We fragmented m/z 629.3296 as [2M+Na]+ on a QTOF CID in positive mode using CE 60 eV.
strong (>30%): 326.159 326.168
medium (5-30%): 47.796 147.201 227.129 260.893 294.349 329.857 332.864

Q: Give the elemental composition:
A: C15H21N5O2
Q: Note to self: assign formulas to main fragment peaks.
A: 326.159 C15H21N5NaO2+; 227.129 C13H15N4+
Q: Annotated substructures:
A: lactam; methoxy; pyrazole
Q: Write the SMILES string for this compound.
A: COCCN1CCCN(c2nccn3nc(C)cc23)CC1=O
